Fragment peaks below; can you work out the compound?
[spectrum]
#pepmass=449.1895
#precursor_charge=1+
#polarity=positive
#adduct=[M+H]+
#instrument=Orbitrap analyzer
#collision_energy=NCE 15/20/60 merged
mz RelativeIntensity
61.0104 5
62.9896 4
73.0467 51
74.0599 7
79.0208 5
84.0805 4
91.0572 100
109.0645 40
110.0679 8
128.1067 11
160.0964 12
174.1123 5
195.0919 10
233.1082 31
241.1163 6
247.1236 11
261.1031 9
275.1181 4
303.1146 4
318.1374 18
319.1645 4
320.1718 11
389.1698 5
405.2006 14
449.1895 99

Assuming [M+H]+, what neutral mass results? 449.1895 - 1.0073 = 448.1822 Da.
The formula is C25H28N2O4Si (+0.9 ppm, RDBE 14).
Subformula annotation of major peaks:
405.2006 C24H29N2O2Si+, loss of carbon dioxide (CO2)
389.1698 C23H25N2O2Si+, loss of C2H4O2
318.1374 C20H18N2O2+, loss of C5H11O2Si
275.1181 C18H15N2O+, loss of C7H14O3Si
261.1031 C17H13N2O+, loss of C8H16O3Si
247.1236 C17H15N2+, loss of C8H14O4Si
233.1082 C16H13N2+, loss of C9H16O4Si
73.0467 C3H9Si+, loss of C22H20N2O4
The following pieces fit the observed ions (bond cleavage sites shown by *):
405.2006 *Cc1c(C(*)(O)CC)cc2n(c1=O)Cc1c-2nc2ccccc2c1CC[Si](C)(C)C
389.1698 *c1c(C(*)(O)CC)cc2n(c1=O)Cc1c-2nc2ccccc2c1CC[Si](C)(C)C
73.0467 *[Si](C)(C)C
Thus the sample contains Karenitecin (C25H28N2O4Si), drawn as CCC1(O)C(=O)OCc2c1cc1n(c2=O)Cc2c-1nc1ccccc1c2CC[Si](C)(C)C.
